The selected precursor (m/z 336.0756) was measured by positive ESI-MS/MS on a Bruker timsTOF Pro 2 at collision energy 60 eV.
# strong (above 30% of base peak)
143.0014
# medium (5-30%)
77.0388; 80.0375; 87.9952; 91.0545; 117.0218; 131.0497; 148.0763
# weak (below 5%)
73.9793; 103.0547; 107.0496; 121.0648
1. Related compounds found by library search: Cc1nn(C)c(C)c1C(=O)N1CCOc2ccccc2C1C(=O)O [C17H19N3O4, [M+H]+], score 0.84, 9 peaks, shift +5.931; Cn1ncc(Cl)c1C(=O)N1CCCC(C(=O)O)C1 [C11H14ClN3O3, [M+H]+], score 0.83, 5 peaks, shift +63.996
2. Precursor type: [M+H]+
3. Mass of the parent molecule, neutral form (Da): 335.0673
4. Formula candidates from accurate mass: C14H14FN5S2 (+2.6 ppm), C15H14ClN3O4 (+3.1 ppm), C10H14FN5O5S (-4.9 ppm), C11H18ClF3NO3P (+5.5 ppm), C11H12F3N5O2S (+5.8 ppm); 89 CHNOPSFCl formulas within 10 ppm
5. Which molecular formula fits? C15H14ClN3O4
6. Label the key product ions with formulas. 148.0763 C9H10NO+, 143.0014 C5H4ClN2O+, 131.0497 C9H7O+, 117.0218 C4H6ClN2+, 91.0545 C7H7+
7. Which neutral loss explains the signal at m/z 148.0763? C6H5ClN2O3
8. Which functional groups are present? carboxylic acid; amide; benzene ring; pyrazole; aryl chloride
9. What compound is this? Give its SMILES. Cn1ncc(Cl)c1C(=O)N1CCOc2ccccc2C1C(=O)O
